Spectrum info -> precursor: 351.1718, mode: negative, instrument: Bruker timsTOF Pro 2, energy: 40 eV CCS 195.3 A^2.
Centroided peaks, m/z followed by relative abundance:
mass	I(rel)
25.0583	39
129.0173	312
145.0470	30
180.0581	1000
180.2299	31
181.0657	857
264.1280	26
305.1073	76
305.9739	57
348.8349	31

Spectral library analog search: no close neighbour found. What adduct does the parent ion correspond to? [M-H]-. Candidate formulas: C21H24N2O3 (+1.1 ppm), C18H28ClF3O (+2.8 ppm), C14H29FN4OS2 (+6.8 ppm), C16H22F2N6O (-9.2 ppm), C18H25F5O (-9.9 ppm); 47 CHNOPSFCl formulas within 10 ppm. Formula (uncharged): C21H24N2O3. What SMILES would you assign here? CC(NC(=O)C1c2ccccc2Oc2ccccc21)C(=O)NC(C)(C)C.
